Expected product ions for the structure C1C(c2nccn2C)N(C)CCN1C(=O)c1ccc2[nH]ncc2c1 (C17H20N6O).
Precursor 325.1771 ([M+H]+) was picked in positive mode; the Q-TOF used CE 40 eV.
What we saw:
145.0402:100 83.0605:16 173.0713:10 243.1247:10 117.0454:5
Collision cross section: 177.8
